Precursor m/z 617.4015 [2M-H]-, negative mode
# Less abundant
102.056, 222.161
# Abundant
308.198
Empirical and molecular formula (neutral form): C16H27N3O3
Assigned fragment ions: 308.198 C16H26N3O3-, 222.161 C12H20N3O-, 102.056 C4H8NO2-
List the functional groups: carboxylic acid; amide; pyrazole
Deduced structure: Cc1nn(CC(C)C)c(C)c1CCC(=O)NC(C)CC(=O)O
Compound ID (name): 3-{3-[3,5-dimethyl-1-(2-methylpropyl)-1H-pyrazol-4-yl]propanamido}butanoic acid
Instrument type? Bruker timsTOF Pro 2
Which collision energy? stepped 20/40/60 eV
CCS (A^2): 248.7
